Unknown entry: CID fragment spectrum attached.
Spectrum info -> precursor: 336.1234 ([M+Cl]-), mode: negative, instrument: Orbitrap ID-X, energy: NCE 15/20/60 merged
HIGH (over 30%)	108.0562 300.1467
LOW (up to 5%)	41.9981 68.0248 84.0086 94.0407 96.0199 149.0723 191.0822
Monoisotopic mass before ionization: 301.1539
Ion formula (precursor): C15H19ClN5O2-
Fragmentation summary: 300.1467 C15H18N5O2-; 108.0562 C5H6N3-; 96.0199 C3H2N3O-; 84.0086 C3H2NO2-; 41.9981 CNO-
Which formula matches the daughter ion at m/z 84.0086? C3H2NO2-
NEUTRAL_LOSSES: ClH (hydrogen chloride) to 300.1467
Can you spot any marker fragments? 41.9981 = cyanate
Give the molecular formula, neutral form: C15H19N5O2
SMILES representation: CCc1cnccc1C(=O)NCC1CCC(c2ncn[nH]2)O1
